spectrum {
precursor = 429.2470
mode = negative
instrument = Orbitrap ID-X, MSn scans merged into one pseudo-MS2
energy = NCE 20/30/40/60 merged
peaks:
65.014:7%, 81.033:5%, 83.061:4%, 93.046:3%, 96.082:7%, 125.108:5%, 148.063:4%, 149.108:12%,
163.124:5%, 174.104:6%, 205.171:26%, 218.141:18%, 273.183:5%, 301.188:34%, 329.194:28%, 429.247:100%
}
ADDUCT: [M-H]-
CANDIDATE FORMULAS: C14H30F4N10O (+0.6 ppm), C18H34N6O6 (+0.7 ppm), C19H30N10O2 (-2.4 ppm), C19H32F6N4 (+2.7 ppm), C17H29F3N10 (+3.3 ppm); 37 CHNOPSFCl formulas within 5 ppm
FORMULA: C19H30N10O2
PRECURSOR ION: C19H29N10O2-
SMILES: CC(C)(C)n1cc(CN(Cc2cn(CC(=O)O)nn2)Cc2cn(C(C)(C)C)nn2)nn1
NAME: BTTAA
